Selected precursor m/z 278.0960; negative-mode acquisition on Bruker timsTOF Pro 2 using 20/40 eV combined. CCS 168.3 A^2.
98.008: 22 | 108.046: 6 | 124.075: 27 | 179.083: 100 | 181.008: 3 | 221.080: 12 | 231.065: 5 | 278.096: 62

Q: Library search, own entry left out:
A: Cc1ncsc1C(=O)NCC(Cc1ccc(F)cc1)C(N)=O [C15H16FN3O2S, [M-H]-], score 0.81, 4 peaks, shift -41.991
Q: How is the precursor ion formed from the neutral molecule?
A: [M-H]-
Q: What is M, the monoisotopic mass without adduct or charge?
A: 279.1041
Q: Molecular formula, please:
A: C13H17N3O2S
Q: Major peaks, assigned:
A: 179.083 C9H11N2O2-, 108.046 C6H6NO-, 98.008 C4H4NS-
Q: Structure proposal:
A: Cc1csc(CNC(=O)c2c(C)noc2C(C)C)n1
Q: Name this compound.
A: 3-methyl-N-[(4-methyl-1,3-thiazol-2-yl)methyl]-5-(propan-2-yl)-1,2-oxazole-4-carboxamide
